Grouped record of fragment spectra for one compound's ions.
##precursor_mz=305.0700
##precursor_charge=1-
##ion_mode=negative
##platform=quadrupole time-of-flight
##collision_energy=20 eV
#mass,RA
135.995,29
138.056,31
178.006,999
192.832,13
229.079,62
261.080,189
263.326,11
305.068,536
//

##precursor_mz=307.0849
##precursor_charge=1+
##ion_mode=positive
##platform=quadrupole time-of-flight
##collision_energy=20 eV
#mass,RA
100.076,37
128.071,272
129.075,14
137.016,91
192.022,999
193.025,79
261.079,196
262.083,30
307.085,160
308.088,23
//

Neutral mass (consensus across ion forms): 306.0773 from 305.0700 as [M-H]-; 306.0776 from 307.0849 as [M+H]+
Q: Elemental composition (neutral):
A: C15H15ClN2O3
Q: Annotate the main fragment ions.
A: from the [M+H]+ precursor, 261.079 C14H14ClN2O+; 192.022 C10H7ClNO+; 128.071 C6H10NO2+; 100.076 C5H10NO+
Q: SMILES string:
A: O=C(O)C1CCCN1Cc1ncc(-c2cccc(Cl)c2)o1
